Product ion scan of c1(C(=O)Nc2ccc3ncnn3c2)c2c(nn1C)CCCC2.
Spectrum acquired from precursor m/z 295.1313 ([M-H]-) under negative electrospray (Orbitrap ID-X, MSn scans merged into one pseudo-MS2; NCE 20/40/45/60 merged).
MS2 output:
tall (30-100%): 159.0309 / 295.1305. medium (5-30%): 41.9983 / 66.0344 / 78.0223 / 133.0518 / 135.0924. short (0-5%): 65.0144 / 65.9984 / 79.0301 / 92.0253 / 106.0660 / 108.0203 / 116.0253.
